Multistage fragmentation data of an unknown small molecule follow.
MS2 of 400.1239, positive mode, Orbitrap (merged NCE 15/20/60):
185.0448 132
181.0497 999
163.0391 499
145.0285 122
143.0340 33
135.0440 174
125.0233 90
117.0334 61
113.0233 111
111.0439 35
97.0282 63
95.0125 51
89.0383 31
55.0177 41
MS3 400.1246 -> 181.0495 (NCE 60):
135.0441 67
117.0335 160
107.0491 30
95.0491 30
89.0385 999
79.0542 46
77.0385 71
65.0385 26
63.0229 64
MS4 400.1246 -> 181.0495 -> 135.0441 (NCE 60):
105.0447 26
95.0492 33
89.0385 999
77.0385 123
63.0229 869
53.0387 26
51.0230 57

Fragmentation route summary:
C17H22NO10+ -(C8H13NO6)-> C9H9O4+ -(CH2O2)-> C8H7O2+
What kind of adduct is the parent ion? [M+NH4]+
Give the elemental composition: C17H18O10
What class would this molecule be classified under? Cinnamic acids and derivatives / Hydroxycinnamic acids and derivatives
Can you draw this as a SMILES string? O=C(C=Cc1ccc(O)c(O)c1)OC1C(O)C=C(C(=O)O)OC1C(O)CO
